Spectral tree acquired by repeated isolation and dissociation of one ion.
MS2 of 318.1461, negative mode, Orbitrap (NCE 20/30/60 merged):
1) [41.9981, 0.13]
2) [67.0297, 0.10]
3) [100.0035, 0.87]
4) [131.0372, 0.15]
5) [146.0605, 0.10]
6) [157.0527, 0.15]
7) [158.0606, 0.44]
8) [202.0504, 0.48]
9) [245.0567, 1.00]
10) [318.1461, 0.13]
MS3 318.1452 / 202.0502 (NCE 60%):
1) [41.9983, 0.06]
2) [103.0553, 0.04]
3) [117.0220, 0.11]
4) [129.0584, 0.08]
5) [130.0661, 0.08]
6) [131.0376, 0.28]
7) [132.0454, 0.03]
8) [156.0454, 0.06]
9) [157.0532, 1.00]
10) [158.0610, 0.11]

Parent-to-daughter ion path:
C16H20N3O4-, minus C5H12N2O gives C11H8NO3-
{"adduct": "[M-H]-", "formula": "C16H21N3O4", "smiles": "CC(C)N(C)C(=O)NC(Cc1c[nH]c2ccc(O)cc12)C(=O)O"}
